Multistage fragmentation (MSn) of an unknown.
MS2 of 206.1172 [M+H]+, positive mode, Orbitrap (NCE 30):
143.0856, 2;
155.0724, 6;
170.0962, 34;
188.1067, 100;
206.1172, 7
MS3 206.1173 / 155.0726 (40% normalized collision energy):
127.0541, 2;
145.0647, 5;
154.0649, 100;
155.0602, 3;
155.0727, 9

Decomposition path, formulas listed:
C12H16NO2+, minus CH7O2 gives C11H9N+
{"formula": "C12H15NO2", "smiles": "Cc1ccc(N2CCCC2)c(C(=O)O)c1"}
